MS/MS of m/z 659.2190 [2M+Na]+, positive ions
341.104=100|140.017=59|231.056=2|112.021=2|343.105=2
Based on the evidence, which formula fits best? C15H18N4O2S. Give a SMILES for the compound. O=C(CCc1cscn1)N1CCCC1c1noc(C2CC2)n1. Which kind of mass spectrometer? Bruker timsTOF Pro 2. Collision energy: 60 eV. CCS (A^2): 239.6.
